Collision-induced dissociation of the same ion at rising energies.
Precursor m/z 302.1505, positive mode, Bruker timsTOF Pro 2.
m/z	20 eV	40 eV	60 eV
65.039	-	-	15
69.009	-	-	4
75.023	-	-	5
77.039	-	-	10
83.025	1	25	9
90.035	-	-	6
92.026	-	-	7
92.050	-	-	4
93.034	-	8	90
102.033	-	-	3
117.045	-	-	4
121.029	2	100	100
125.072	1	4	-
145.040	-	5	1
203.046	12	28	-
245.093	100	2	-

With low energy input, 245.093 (C13H13N2O3+) is the prominent product ion; with high energy input, 121.029 (C7H5O2+) is.
Adduct: [M+H]+
Fragments: 245.093 C13H13N2O3+; 203.046 C10H7N2O3+; 121.029 C7H5O2+; 93.034 C6H5O+; 83.025 C3H3N2O+; 77.039 C6H5+; 65.039 C5H5+
Formula: C16H19N3O3
Smiles: CC(C)c1noc(COc2ccc(C(=O)NC3CC3)cc2)n1
